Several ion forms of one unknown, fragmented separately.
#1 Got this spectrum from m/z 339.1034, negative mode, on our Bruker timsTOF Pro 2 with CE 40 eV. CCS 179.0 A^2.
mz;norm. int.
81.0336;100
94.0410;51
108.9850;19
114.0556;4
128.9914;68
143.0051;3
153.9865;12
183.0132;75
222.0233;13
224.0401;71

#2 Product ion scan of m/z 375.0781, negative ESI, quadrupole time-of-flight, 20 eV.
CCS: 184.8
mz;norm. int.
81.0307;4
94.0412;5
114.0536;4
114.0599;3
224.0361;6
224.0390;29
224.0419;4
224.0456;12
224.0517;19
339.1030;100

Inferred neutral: 340.1107 from 339.1034 as [M-H]-, 340.1087 from 375.0781 as [M+Cl]-
Formula:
C15H18ClFN4O2
Formula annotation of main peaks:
from the [M-H]- precursor, 224.0401 C10H8ClFN3-, 128.9914 C6H3ClF-, 108.9850 C6H2Cl-, 94.0410 C4H4N3-, 81.0336 C5H5O-
Putative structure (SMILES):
c1cc(NC(=O)NCC(C)(C)O)n(Cc2ccc(Cl)c(F)c2)n1
Name:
1-{1-[(4-chloro-3-fluorophenyl)methyl]-1H-pyrazol-5-yl}-3-(2-hydroxy-2-methylpropyl)urea
